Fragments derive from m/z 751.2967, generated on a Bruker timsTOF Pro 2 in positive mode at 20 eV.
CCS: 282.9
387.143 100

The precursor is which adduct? [2M+Na]+
Provide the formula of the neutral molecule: C20H20N4O3
